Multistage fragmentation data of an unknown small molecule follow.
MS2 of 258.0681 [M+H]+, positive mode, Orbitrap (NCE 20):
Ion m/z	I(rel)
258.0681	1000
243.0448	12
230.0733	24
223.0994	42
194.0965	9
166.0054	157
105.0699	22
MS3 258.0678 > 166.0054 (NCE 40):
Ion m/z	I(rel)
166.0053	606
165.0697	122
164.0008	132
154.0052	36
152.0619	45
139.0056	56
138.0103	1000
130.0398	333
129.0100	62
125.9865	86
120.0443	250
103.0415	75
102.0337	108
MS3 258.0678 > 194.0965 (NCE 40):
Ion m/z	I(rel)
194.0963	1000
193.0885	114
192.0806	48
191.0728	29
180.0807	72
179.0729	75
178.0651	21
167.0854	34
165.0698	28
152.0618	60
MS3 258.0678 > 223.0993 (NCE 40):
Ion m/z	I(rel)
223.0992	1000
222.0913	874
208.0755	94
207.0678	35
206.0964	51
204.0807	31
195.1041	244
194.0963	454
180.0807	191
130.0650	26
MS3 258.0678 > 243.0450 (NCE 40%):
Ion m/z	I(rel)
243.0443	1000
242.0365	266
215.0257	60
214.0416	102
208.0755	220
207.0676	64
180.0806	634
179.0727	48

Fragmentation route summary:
C15H13ClNO+ -(C7H8)-> C8H5ClNO+
C15H13ClNO+ -(CHClO)-> C14H12N+
C15H13ClNO+ -(Cl)-> C15H13NO+
C15H13ClNO+ -(CH3)-> C14H10ClNO+
1. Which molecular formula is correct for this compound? C15H12ClNO
2. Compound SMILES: Cc1ccc(C2=Nc3ccc(Cl)cc3OC2)cc1
